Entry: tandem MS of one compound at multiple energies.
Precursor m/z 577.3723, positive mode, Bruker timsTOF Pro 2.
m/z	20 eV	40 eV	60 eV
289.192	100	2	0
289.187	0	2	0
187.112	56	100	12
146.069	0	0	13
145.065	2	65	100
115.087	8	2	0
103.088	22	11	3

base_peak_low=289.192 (C17H25N2O2+); base_peak_high=145.065 (C10H9O+)
What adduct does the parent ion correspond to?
[2M+H]+
What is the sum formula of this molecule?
C17H24N2O2
SMILES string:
CCCCc1oc2ccccc2c1CNCC(=O)N(C)C
